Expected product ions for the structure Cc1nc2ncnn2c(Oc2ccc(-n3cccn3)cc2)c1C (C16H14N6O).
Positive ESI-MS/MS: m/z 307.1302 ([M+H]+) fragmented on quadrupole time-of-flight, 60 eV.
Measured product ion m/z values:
**abundant (over 30%)** 89.039, 109.051, 116.050, 142.053 [C9H6N2+], 143.060 [C9H7N2+], 156.056, 170.072
**less abundant (5 to 30%)** 90.035, 109.064, 115.029, 115.042, 115.055, 129.045 [C8H5N2+], 131.061 [C8H7N2+], 135.067 [C6H7N4+], 157.065, 165.078 [C7H9N4O+], 183.067, 184.075
CCS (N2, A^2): 174.2
